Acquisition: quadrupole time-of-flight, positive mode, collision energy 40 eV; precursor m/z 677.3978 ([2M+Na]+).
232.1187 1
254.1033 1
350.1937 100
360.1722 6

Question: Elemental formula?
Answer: C17H29NO5
Question: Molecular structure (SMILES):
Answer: COCC1(C(=O)O)CCN(C(=O)C(C)OC2CCCCCC2)C1
